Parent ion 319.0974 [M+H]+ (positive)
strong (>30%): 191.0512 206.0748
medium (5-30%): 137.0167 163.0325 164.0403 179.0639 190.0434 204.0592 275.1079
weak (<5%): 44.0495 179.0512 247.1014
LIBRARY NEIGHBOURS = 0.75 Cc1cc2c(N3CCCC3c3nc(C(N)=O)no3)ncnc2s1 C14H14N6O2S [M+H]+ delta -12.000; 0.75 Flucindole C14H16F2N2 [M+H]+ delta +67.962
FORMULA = C13H14N6O2S
FRAGMENTS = 206.0748 C10H12N3S+, 191.0512 C9H9N3S+, 137.0167 C6H5N2S+
GROUPS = carboxylic acid, thiophene, pyrimidine
SMILES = c1(NCCn2cc(C(=O)O)nn2)ncnc2sc(CC)cc12
INSTRUMENT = Orbitrap ID-X, MSn scans merged into one pseudo-MS2
COLLISION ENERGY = merged NCE 15/20/40/60
